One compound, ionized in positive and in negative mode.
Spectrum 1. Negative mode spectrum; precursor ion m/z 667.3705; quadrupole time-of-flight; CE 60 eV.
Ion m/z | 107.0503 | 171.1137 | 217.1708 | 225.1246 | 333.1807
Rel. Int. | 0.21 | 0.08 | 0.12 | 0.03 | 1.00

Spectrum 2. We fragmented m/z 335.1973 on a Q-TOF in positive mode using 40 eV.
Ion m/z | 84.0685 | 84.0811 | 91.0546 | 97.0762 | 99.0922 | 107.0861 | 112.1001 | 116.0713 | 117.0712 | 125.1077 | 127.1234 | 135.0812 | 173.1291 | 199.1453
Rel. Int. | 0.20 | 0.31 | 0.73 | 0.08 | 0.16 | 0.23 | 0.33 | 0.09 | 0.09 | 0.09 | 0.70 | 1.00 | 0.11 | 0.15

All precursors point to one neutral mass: 334.1889 from 667.3705 as [2M-H]-, 334.1900 from 335.1973 as [M+H]+.
- Chemical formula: C18H26N2O4
- Which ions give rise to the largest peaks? from the [2M-H]- precursor, 333.1807 C18H25N2O4-; 225.1246 C11H17N2O3-; 217.1708 C14H21N2-; 171.1137 C8H15N2O2-; 107.0503 C7H7O-
- Inferred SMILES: C(=O)(C(C)Oc1ccccc1C)N1CCN(C(CC)C(=O)O)CC1
- Name: 2-{4-[2-(2-methylphenoxy)propanoyl]piperazin-1-yl}butanoic acid
